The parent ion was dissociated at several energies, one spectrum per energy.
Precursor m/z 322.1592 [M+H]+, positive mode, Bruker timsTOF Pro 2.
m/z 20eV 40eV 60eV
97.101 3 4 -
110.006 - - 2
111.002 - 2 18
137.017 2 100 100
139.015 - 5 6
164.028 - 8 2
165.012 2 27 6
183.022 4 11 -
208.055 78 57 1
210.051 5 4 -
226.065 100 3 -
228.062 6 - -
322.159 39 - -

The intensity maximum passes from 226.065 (C9H12N3O2S+) at low energy to 137.017 (C6H5N2S+) at high energy.
FRAGMENTS: 226.065 C9H12N3O2S+, 208.055 C9H10N3OS+, 165.012 C7H5N2OS+, 137.017 C6H5N2S+
FORMULA: C16H23N3O2S
SMILES: C(COC1CCCCC1C)NC(=O)Cc1cn2ccsc2n1
